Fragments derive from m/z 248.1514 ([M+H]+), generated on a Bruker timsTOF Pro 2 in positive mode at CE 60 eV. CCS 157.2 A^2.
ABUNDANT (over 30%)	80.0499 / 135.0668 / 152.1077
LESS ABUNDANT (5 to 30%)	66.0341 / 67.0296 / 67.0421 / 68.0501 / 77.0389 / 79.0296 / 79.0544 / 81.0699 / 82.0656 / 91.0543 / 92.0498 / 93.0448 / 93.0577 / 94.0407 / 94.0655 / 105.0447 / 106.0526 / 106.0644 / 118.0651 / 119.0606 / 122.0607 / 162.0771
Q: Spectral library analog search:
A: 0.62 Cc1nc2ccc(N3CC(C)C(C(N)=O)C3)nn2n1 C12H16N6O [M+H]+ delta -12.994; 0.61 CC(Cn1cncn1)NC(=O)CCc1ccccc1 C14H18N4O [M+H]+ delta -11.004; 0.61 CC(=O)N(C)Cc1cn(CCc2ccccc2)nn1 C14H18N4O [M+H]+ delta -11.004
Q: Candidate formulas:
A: C12H17N5O (+3.3 ppm), C10H22N3O2P (-3.4 ppm), C12H25NS2 (+5.2 ppm), C7H17F4N5 (+8.6 ppm), C11H21NO5 (+8.7 ppm); 7 CHNOPSFCl formulas within 10 ppm
Q: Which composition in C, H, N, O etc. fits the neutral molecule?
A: C12H17N5O
Q: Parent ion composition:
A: C12H18N5O+
Q: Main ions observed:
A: 135.0668 C6H7N4+, 80.0499 C5H6N+, 79.0544 C6H7+, 77.0389 C6H5+, 68.0501 C4H6N+
Q: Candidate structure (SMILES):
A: C1(C)CC(CO)CN1c1ccc2nnc(C)n2n1
